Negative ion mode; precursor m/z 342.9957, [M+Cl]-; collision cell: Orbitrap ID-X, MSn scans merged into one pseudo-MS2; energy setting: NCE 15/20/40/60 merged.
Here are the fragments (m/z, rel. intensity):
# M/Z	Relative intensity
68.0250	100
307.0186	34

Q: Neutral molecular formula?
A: C12H13BrN4O
Q: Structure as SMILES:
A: C(=O)(Nc1ccc(Br)cc1)C(C)Cn1cncn1
